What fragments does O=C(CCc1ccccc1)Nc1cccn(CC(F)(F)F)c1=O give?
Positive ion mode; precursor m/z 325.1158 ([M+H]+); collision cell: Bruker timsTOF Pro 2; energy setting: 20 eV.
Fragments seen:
strong (>30%): 193.059 [C7H8F3N2O+]
medium (5-30%): 105.071 307.105 [C16H14F3N2O+]
weak (<5%): 133.065 325.116 [C16H16F3N2O2+]
Ion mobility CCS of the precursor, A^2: 165.3
